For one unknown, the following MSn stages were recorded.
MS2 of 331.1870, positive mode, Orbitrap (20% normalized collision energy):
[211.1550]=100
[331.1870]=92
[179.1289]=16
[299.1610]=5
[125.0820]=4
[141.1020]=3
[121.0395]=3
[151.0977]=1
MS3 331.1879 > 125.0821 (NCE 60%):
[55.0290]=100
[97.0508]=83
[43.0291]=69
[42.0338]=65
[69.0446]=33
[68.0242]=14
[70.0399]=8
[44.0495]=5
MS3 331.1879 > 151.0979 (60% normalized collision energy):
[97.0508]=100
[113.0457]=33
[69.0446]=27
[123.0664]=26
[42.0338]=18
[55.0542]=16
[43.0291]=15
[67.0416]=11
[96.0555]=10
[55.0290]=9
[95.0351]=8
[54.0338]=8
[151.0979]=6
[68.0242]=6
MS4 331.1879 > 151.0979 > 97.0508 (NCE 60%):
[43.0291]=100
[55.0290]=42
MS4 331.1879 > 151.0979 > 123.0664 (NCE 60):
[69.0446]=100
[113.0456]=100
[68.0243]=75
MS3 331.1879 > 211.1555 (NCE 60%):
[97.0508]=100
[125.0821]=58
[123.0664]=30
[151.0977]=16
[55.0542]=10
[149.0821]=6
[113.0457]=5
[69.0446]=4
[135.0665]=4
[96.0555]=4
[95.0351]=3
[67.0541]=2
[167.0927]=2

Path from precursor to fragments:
C16H23N6O2+ -(C11H14N2O2)-> C5H9N4+
C16H23N6O2+ -(C9H12N2O2)-> C7H11N4+ -(C4H6)-> C3H5N4+
C16H23N6O2+ -(C9H12N2O2)-> C7H11N4+ -(C2H4)-> C5H7N4+
C16H23N6O2+ -(C6H4N2O)-> C10H19N4O+
Adduct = [M+H]+
Formula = C16H22N6O2
Smiles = CCn1c(C(=O)Nc2ccccn2)nnc1N1CCC(OC)CC1
